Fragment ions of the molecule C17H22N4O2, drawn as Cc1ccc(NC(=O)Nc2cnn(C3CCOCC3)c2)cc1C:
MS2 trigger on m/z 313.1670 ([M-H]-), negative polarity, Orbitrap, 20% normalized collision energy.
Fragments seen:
{313.1656 = 7, 192.0768 = 6, 166.0977 = 21, 120.0812 = 100, 108.0197 = 44}
